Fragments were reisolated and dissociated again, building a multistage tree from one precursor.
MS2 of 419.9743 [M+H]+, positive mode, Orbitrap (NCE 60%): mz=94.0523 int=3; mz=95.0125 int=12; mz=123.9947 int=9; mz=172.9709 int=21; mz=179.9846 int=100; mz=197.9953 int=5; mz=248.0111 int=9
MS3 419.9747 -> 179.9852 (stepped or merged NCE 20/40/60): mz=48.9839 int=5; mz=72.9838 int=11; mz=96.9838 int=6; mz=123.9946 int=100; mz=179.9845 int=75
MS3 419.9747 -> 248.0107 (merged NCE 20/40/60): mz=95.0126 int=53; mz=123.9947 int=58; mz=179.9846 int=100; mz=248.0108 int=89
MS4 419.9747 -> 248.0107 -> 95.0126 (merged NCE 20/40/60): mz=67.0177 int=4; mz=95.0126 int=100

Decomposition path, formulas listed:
C17H12BrClN3O3+ -(C9H9BrN2O)-> C8H3ClNO2+
C17H12BrClN3O3+ -(C5H5BrN2)-> C12H7ClNO3+ -(C7H4ClNO)-> C5H3O2+
Q: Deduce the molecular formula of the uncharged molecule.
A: C17H11BrClN3O3
Q: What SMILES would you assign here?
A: O=C(Nc1ccc(Cl)cc1C(=O)Nc1ccc(Br)cn1)c1ccco1
